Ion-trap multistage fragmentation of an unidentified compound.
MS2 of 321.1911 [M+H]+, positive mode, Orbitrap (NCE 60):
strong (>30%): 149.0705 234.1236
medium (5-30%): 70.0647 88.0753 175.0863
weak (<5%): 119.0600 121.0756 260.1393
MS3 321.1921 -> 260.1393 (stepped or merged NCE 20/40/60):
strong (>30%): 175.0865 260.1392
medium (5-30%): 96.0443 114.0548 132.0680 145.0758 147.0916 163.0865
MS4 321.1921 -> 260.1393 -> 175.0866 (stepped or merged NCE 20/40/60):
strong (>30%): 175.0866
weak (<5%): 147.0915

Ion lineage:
C16H25N4O3+ -(C2H7NO)-> C14H18N3O2+ -(C4H7NO)-> C10H11N2O+
Question: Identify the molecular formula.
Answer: C16H24N4O3
Question: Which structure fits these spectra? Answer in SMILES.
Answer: O=C(c1ccc(N2CCN(CCO)CC2)nc1)N1CCOCC1
